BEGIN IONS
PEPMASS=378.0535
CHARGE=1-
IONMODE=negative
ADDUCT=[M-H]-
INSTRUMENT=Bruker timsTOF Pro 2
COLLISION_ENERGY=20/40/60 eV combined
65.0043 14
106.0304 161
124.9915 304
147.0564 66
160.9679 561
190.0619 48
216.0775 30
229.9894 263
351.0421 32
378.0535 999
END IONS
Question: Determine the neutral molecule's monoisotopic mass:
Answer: 379.0603
Question: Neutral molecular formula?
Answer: C16H15Cl2N5O2
Question: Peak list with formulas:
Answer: 229.9894 C8H6Cl2N3O-; 190.0619 C9H8N3O2-; 160.9679 C5H3Cl2N2-; 147.0564 C8H7N2O-; 124.9915 C5H2ClN2-
Question: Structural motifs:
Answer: amide, pyridine, aryl chloride
Question: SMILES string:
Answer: Cc1cc(C(=O)NCCNc2ncc(Cl)cc2Cl)c2c(C)noc2n1
Question: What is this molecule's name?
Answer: N-{2-[(3,5-dichloropyridin-2-yl)amino]ethyl}-3,6-dimethyl-[1,2]oxazolo[5,4-b]pyridine-4-carboxamide
